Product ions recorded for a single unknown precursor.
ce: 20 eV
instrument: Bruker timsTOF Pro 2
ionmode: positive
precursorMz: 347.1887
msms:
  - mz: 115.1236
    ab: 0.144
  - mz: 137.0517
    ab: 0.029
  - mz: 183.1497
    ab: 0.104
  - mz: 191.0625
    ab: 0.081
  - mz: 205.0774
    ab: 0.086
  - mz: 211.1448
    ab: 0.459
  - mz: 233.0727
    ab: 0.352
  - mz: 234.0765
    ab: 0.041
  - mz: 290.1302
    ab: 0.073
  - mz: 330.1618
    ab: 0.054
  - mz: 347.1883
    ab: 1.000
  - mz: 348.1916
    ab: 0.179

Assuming [M+H]+, subtracting the adduct gives 347.1887 - 1.0073 = 346.1814 Da for the neutral.
formula_candidates=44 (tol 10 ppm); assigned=C18H23FN4O2; error=+2.7 ppm; rdbe=9
Key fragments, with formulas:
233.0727 C12H10FN2O2+, loss of C6H14N2
205.0774 C11H10FN2O+, loss of C7H14N2O
191.0625 C10H8FN2O+, loss of C8H16N2O
183.1497 C10H19N2O+, loss of C8H5FN2O
115.1236 C6H15N2+, loss of C12H9FN2O2
Each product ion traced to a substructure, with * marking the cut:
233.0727 *C(=O)CCCc1nc(-c2ccc(F)cc2)no1
205.0774 *CCCc1nc(-c2ccc(F)cc2)no1
191.0625 *CCc1nc(-c2ccc(F)cc2)no1
183.1497 *CCCC(=O)N1CC(C)NC(C)C1
Structure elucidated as C1(C)CN(C(=O)CCCc2nc(-c3ccc(F)cc3)no2)CC(C)N1; its formula is C18H23FN4O2.
